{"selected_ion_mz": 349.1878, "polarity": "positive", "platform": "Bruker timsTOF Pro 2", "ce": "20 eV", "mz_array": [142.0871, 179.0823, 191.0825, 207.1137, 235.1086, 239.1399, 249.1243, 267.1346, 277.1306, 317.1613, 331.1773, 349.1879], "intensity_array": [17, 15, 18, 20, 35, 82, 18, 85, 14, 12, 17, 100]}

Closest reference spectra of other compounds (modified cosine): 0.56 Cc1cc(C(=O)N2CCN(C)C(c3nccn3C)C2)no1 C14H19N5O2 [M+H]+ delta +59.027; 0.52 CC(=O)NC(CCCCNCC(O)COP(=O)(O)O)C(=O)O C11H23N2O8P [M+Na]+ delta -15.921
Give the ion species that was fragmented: [M+H]+
State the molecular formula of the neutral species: C17H24N4O4
Major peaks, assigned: 331.1773 C17H23N4O3+; 267.1346 C13H19N2O4+; 249.1243 C13H17N2O3+; 239.1399 C12H19N2O3+; 235.1086 C12H15N2O3+; 207.1137 C11H15N2O2+; 191.0825 C10H11N2O2+; 142.0871 C7H12NO2+
How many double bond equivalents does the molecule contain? 8
Can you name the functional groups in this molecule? amide; methoxy; morpholine; pyrazole
Putative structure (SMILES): COCC1CN(C(=O)c2cc(Cn3cc(C)cn3)on2)CC(C)(C)O1
